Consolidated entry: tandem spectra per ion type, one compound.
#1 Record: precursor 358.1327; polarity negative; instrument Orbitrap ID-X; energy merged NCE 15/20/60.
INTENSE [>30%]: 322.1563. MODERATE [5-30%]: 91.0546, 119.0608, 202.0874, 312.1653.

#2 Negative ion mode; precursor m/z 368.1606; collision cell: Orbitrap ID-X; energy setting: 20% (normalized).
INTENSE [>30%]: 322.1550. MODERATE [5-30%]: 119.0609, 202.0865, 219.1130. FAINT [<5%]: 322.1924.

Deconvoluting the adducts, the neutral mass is 323.1633 from 358.1327 as [M+Cl]-; 323.1624 from 368.1606 as [M+HCOO]-.
FORMULA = C19H21N3O2
FRAGMENTS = from the [M+Cl]- precursor, 322.1563 C19H20N3O2-; 202.0874 C12H12NO2-; 119.0608 C7H7N2-
SMILES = O=C(NC(C(=O)NN=Cc1ccccc1)C(C)C)c1ccccc1
